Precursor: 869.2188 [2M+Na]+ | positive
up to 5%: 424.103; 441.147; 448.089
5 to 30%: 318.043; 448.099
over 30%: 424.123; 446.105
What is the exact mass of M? 423.1140
Molecular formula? C23H21NO5S
What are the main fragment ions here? 318.043 C15H12NO5S+
What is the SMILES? CCc1ccc(C2c3c(oc4ccccc4c3=O)C(=O)N2C2CCS(=O)(=O)C2)cc1
Which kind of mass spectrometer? Bruker timsTOF Pro 2
Energy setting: stepped 20/40/60 eV
CCS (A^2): 273.8
